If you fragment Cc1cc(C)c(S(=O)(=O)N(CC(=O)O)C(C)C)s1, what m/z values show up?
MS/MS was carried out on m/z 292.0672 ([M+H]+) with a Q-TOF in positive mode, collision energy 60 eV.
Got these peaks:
[65.0394, 275] [67.0553, 433] [70.9959, 392] [77.0395, 790] [78.0472, 649] [99.0267, 999](C5H7S+) [111.0271, 547](C6H7S+) [127.0220, 234]
CCS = 155.5
